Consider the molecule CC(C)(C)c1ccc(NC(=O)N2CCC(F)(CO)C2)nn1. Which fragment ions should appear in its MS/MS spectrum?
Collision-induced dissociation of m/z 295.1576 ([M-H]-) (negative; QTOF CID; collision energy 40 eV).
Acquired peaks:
150.104 (1000)
176.084 (968)
80.051 (281)
161.059 (128)
134.037 (101)
135.079 (34)
Collision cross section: 176.1
